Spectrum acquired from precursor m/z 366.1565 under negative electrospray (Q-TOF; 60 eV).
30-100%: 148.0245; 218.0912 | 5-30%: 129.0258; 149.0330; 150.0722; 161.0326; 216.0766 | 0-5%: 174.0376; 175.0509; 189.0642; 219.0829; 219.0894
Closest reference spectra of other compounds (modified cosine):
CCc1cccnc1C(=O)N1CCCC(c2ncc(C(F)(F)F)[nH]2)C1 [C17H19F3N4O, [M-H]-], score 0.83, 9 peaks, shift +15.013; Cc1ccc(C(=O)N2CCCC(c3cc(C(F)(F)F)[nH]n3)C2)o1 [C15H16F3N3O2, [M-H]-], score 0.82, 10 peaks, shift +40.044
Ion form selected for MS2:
[M-H]-
Candidate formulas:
C15H25F3N3O2P (+0.3 ppm), C14H22ClN9O (+0.5 ppm), C18H29Cl2F2N (-2.0 ppm), C17H20F3N5O (+4.9 ppm); 58 CHNOPSFCl formulas within 10 ppm
Which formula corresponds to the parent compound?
C17H20F3N5O
Fragment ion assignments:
218.0912 C9H11F3N3-; 216.0766 C9H9F3N3-; 161.0326 C6H4F3N2-; 149.0330 C5H4F3N2-; 129.0258 C5H3F2N2-
Double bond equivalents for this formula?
9
Functional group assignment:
amide, piperidine, pyrazole, trifluoromethyl
Name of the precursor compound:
5-{3-[5-(trifluoromethyl)-1H-pyrazol-3-yl]piperidine-1-carbonyl}-4,5,6,7-tetrahydro-1H-indazole
SMILES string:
O=C(C1CCc2[nH]ncc2C1)N1CCCC(c2cc(C(F)(F)F)[nH]n2)C1
